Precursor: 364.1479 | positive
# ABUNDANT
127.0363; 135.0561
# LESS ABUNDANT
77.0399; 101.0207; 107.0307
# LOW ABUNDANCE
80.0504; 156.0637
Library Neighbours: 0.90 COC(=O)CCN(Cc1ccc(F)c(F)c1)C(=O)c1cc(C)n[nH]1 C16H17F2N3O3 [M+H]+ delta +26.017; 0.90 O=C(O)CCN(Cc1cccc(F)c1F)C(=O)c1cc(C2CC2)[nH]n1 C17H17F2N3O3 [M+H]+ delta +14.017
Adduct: [M+H]+
Neutral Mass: 363.1394
Formula: C18H19F2N3O3
Fragments: 127.0363 C7H5F2+
Smiles: COC(=O)CCN(Cc1cccc(F)c1F)C(=O)c1cc(C2CC2)[nH]n1
Instrument: Bruker timsTOF Pro 2
Collision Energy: 60 eV
Ccs: 182.2
